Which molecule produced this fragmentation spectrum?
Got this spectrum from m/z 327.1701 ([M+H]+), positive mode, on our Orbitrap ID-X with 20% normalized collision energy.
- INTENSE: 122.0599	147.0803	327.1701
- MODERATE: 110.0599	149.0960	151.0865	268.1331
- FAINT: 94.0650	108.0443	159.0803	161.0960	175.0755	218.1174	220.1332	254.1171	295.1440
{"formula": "C19H22N2O3", "name": "1-(4-METHOXYPHENYL)-N-[(2-METHOXYPYRIDIN-3-YL)METHYL]-N-METHYLCYCLOPROPANE-1-CARBOXAMIDE", "smiles": "COc1ccc(C2(C(=O)N(C)Cc3cccnc3OC)CC2)cc1"}
